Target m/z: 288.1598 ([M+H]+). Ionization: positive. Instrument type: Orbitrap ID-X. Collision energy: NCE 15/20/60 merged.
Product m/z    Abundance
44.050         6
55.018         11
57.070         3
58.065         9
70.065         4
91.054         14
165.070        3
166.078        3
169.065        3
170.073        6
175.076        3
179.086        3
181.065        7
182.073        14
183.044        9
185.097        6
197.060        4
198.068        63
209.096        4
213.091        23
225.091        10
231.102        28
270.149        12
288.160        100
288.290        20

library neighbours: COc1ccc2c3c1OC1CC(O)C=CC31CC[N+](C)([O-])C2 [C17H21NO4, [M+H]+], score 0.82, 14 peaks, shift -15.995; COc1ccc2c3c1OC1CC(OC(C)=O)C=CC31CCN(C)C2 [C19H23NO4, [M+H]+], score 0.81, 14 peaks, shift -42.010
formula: C17H21NO3
class: Amaryllidaceae alkaloids / Galanthamine-type amaryllidaceae alkaloids
np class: Alkaloids > Tyrosine alkaloids > Amarylidaceae alkaloids
name: galanthamine
smiles: COc1ccc2c3c1OC1CC(O)C=CC31CCN(C)C2
reported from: Narcissus confusus, Lycoris sanguinea and others
